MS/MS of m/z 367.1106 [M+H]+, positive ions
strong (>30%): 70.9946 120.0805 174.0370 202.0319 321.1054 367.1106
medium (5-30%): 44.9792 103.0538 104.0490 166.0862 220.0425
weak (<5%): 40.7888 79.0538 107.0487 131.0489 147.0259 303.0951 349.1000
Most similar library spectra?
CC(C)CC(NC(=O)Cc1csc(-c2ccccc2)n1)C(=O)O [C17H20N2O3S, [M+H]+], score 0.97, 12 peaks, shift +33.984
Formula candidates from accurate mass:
C20H18N2O3S (-1.3 ppm), C10H23ClN2O10 (-2.2 ppm), C10H14ClF3N10 (-2.8 ppm), C14H23ClN2O5S (+4.7 ppm); 61 CHNOPSFCl formulas within 5 ppm
Which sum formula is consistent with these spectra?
C20H18N2O3S
Assigned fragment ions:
321.1054 C19H17N2OS+, 202.0319 C11H8NOS+, 174.0370 C10H8NS+, 120.0805 C8H10N+, 103.0538 C8H7+
Do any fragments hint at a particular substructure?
120.0805 = phenylalanine immonium
List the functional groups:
carboxylic acid; amide; benzene ring; thiazole
Assigned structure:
O=C(Cc1csc(-c2ccccc2)n1)NC(Cc1ccccc1)C(=O)O
Instrument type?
Orbitrap ID-X
Energy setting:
NCE 20/30/60 merged
